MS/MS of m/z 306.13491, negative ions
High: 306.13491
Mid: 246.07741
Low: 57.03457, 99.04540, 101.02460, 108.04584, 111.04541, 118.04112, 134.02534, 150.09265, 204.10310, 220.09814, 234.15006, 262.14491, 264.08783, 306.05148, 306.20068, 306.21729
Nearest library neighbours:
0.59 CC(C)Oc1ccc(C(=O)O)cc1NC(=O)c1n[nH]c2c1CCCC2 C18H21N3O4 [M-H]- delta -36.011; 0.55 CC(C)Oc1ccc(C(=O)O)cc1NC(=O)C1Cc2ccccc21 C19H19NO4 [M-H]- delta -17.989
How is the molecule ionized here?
[M-H]-
Neutral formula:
C16H21NO5
Interpreted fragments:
262.14491 C15H20NO3-, 246.07741 C13H12NO4-, 220.09814 C12H14NO3-
Which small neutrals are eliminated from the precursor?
CO2 (carbon dioxide) to 262.14491
2D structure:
CCCOc1ccccc1NC(=O)C1CC(C)C(C(=O)O)O1
MS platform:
Orbitrap ID-X
Collision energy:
NCE 20
